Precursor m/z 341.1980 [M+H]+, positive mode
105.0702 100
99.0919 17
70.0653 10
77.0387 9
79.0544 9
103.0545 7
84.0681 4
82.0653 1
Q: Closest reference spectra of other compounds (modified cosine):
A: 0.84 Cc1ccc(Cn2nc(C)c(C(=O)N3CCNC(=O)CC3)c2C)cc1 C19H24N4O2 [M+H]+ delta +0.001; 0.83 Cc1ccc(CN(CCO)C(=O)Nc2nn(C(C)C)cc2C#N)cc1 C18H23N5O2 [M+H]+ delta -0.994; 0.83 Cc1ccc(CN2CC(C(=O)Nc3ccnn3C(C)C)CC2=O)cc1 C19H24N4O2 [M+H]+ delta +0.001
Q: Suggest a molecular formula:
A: C19H24N4O2
Q: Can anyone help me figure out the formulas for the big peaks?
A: 105.0702 C8H9+; 99.0919 C5H11N2+; 79.0544 C6H7+; 77.0387 C6H5+; 70.0653 C4H8N+
Q: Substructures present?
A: amide, tertiary amine, benzene ring, piperazine
Q: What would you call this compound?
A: 1-{4-[(3-cyclopropyl-1,2,4-oxadiazol-5-yl)methyl]piperazin-1-yl}-2-(2-methylphenyl)ethan-1-one
Q: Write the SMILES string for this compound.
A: Cc1ccccc1CC(=O)N1CCN(Cc2nc(C3CC3)no2)CC1
Q: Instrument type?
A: Bruker timsTOF Pro 2
Q: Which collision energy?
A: 60 eV
Q: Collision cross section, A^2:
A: 187.6
